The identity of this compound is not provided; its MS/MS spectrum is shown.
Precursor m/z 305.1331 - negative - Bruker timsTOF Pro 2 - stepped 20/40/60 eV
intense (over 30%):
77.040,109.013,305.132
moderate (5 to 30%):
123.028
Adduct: [M-H]-
Formula: C16H22N2O2S
Groups: amide; thioether; benzene ring; pyrrolidine
Smiles: CC(C)(NC(=O)CSc1ccccc1)C(=O)N1CCCC1
